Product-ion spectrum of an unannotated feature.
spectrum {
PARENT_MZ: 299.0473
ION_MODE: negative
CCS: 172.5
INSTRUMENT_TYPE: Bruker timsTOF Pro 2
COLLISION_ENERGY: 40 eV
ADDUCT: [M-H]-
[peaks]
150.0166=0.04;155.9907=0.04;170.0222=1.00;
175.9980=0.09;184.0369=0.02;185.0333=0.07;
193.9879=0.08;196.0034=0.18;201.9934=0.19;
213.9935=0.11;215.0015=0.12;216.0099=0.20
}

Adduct [M-H]- -> M = 299.0473 + 1.0073 = 300.0546 Da
Of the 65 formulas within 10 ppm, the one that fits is C13H11F3N2OS (+0.5 ppm, RDBE 8).
Peak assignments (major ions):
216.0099 C9H5F3NS-, loss of C4H5NO
215.0015 C9H4F3NS-, loss of C4H6NO
213.9935 C9H3F3NS-, loss of C4H7NO
201.9934 C8H3F3NS-, loss of C5H7NO
196.0034 C9H4F2NS-, loss of C4H6FNO
175.9980 C9H3FNS-, loss of C4H7F2NO
170.0222 C8H3F3N-, loss of C5H7NOS
The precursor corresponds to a C13H11F3N2OS species with structure C=CCNC(=O)CSc1ccc(C#N)c(C(F)(F)F)c1.
